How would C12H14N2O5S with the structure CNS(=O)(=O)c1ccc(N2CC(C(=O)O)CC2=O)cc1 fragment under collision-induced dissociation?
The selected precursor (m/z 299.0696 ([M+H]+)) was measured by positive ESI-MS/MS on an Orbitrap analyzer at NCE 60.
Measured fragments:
58.065	119
61.010	108
104.049	140
105.057	180
106.065	999
117.057	186
120.044	146
130.065	160
158.060	186
199.053	142
